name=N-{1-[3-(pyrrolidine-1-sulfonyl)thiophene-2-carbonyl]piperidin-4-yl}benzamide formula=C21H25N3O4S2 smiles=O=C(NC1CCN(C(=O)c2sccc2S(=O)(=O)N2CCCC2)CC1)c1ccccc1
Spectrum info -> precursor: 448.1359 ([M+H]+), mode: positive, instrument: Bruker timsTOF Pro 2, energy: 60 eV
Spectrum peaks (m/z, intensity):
strong (>30%): 105.034
medium (5-30%): 77.039 82.066 174.952 188.108 201.963
weak (<5%): 80.050 160.076
CCS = 200.1
